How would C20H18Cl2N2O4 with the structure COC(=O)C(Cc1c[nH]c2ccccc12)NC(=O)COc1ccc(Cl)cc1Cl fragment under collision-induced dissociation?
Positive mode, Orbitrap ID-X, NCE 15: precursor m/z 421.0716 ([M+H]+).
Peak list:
118.0863;2 [C5H12NO2+]  130.0651;14 [C9H8N+]  170.0600;3 [C11H8NO+]  202.0861;42 [C12H12NO2+]  361.0498;100 [C18H15Cl2N2O2+]  389.0452;26 [C19H15Cl2N2O3+]  421.0714;12 [C20H19Cl2N2O4+]
